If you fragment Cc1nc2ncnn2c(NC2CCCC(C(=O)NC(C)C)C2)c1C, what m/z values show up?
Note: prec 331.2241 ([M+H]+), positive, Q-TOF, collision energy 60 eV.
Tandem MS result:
m/z:79.0543; relInt:4
m/z:81.0451; relInt:39
m/z:81.0700; relInt:15
m/z:83.0859; relInt:9
m/z:85.0510; relInt:3
m/z:106.0399; relInt:3
m/z:108.0809; relInt:5
m/z:109.0512; relInt:59
m/z:110.0712; relInt:3
m/z:122.0718; relInt:19
m/z:123.0663; relInt:2
m/z:126.0920; relInt:5
m/z:137.0827; relInt:4
m/z:147.0665; relInt:4
m/z:164.0938; relInt:100
m/z:190.0732; relInt:2
Collision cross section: 182.6
